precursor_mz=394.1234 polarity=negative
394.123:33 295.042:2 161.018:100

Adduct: [M-H]-
Formula: C21H21N3O3S
Fragments: 161.018 C8H5N2S-
Smiles: O=C(Nc1ccc(OCC2CCOCC2)cc1)c1cnc(-c2ccncc2)s1
Instrument: Bruker timsTOF Pro 2
Collision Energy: 20 eV
Ccs: 222.6
